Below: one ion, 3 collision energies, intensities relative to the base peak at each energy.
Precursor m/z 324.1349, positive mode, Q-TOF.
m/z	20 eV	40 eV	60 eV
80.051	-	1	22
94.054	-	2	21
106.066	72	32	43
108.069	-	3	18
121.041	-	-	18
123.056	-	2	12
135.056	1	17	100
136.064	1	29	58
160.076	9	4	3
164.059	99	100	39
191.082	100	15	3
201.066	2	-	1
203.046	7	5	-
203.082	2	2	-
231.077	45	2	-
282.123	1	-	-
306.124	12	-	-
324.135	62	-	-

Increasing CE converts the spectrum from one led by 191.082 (C10H11N2O2+) to one led by 135.056 (C7H7N2O+).
ADDUCT: [M+H]+
FORMULA: C18H17N3O3
SMILES: c12cc(NC3CCN(c4ccccc4)C3=O)ccc1NC(=O)CO2
